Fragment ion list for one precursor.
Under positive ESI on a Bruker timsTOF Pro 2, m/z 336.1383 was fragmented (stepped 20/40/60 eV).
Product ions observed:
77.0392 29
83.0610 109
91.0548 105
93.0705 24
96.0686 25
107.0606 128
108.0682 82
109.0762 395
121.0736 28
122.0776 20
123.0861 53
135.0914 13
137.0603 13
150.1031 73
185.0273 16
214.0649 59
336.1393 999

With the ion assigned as [M+H]+, the free molecule has mass 336.1383 - 1.0073 = 335.1310.
Formula: C16H21N3O3S, +2.0 ppm, RDBE 8 (one of 59 candidates at 10 ppm).
Here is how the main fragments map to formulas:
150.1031 C8H12N3+, loss of C8H10O3S
109.0762 C6H9N2+, loss of C10H13NO3S
108.0682 C6H8N2+, loss of C10H14NO3S
107.0606 C6H7N2+, loss of C10H15NO3S
91.0548 C7H7+, loss of C9H15N3O3S
83.0610 C4H7N2+, loss of C12H15NO3S
Substructures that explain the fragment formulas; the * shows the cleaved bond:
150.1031 *N1CCC(c2nccn2C)C1
91.0548 *c1ccc(C)cc1*
83.0610 *c1nccn1C
Verdict: COc1ccc(C)cc1S(=O)(=O)N1CCC(c2nccn2C)C1 (formula C16H21N3O3S).
